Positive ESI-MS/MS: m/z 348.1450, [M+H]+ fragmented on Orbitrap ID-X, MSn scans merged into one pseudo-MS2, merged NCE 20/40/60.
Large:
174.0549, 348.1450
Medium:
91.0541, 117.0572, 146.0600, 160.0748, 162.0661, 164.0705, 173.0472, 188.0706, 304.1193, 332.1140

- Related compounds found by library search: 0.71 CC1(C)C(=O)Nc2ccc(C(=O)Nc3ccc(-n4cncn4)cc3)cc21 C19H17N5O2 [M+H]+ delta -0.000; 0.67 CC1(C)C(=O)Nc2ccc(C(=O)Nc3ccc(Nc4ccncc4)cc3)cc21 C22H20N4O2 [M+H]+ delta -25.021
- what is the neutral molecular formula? C19H17N5O2
- Annotate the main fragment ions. 332.1140 C18H14N5O2+, 304.1193 C17H14N5O+, 188.0706 C11H10NO2+, 174.0549 C10H8NO2+, 173.0472 C10H7NO2+, 160.0748 C10H10NO+, 146.0600 C9H8NO+, 117.0572 C8H7N+
- how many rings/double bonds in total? 14
- Structural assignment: CC1(C)C(=O)Nc2ccc(C(=O)Nc3ccc(-n4cnnc4)cc3)cc21
- Name: 3,3-dimethyl-2-oxo-N-[4-(4H-1,2,4-triazol-4-yl)phenyl]-2,3-dihydro-1H-indole-5-carboxamide
